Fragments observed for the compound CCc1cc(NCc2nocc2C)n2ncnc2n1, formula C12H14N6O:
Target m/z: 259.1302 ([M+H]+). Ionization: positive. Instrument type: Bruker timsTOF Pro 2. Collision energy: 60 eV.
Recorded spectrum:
176.094: 528 C8H10N5+
161.071: 999
149.083: 538 C7H9N4+
147.068: 135 C7H7N4+
134.059: 386
123.068: 726
122.072: 328
121.052: 341 C5H5N4+
120.057: 300
96.056: 393
95.062: 125 C5H7N2+
95.036: 503
CCS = 160.2
